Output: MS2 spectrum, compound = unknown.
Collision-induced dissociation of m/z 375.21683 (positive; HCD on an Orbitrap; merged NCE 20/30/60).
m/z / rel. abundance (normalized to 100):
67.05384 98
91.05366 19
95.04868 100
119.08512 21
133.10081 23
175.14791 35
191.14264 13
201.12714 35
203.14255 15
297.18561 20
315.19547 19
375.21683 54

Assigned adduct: [M+H-2H2O]+. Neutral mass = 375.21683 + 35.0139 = 410.2307 Da.
Note: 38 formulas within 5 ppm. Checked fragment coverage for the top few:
C22H34O7 +0.6 ppm, 95%
C15H34N6O5S -1.1 ppm, 91%
C23H30N4O3 -2.7 ppm, 90%
C16H35N4O6P +3.1 ppm, 91%
Record: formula C22H34O7; mass accuracy +0.6 ppm; RDBE 6; chosen by fragment support.
Peak-by-peak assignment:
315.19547 C20H27O3+, loss of acetic acid (C2H4O2)
297.18561 C20H25O2+, loss of C2H6O3
203.14255 C14H19O+, loss of C8H12O4
201.12714 C14H17O+, loss of C8H14O4
133.10081 C10H13+, loss of C12H18O5
119.08512 C9H11+, loss of C13H20O5
95.04868 C6H7O+, loss of C16H24O4
91.05366 C7H7+, loss of C15H24O5
67.05384 C5H7+, loss of C17H24O5
Annotated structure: Isoforskolin (C22H34O7), C=CC1(C)CC(=O)C2(O)C(C)(O1)C(O)C(OC(C)=O)C1C(C)(C)CCC(O)C12C
Class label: Lipids and lipid-like molecules > Prenol lipids
